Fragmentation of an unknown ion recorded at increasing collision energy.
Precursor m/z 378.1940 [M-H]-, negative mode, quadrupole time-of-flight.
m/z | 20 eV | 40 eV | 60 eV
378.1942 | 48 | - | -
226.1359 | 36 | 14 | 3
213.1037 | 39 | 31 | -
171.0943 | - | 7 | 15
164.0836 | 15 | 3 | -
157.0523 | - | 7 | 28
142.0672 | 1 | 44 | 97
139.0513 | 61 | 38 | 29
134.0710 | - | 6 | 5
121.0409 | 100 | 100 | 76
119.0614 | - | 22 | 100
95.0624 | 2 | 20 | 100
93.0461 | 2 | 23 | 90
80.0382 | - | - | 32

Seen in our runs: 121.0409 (C6H5N2O-) tops the low-energy scan, 119.0614 (C7H7N2-) tops the high-energy scan.
Formula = C21H25N5O2
Smiles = Cc1nn(-c2ccccc2)c(C)c1C1COCCN1C(=O)CCc1ncc[nH]1
